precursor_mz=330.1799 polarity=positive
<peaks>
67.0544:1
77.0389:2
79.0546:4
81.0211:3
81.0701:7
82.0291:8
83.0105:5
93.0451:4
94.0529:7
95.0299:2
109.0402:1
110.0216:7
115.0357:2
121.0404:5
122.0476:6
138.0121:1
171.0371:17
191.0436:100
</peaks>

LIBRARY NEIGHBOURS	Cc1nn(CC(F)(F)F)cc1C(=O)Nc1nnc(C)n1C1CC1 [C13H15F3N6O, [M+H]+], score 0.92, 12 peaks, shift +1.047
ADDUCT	[M+H]+
CANDIDATE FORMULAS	C18H26ClF2N (+1.3 ppm), C10H27N5O5S (-2.0 ppm), C12H28ClN3O5 (+2.7 ppm), C16H22F3N3O (+3.4 ppm), C11H29ClN5O2P (-6.4 ppm); 33 CHNOPSFCl formulas within 10 ppm
FORMULA	C16H22F3N3O
PRECURSOR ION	C16H23F3N3O+
FRAGMENTS	191.0436 C7H6F3N2O+, 171.0371 C7H5F2N2O+, 122.0476 C6H6N2O+, 121.0404 C6H5N2O+, 94.0529 C5H6N2+, 93.0451 C5H5N2+, 83.0105 C2H2F3+, 81.0701 C6H9+
SMILES	Cc1nn(CC(F)(F)F)cc1C(=O)N1CC2(CCC2)C1C(C)C
INSTRUMENT	Bruker timsTOF Pro 2
COLLISION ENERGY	60 eV
CCS	176.0
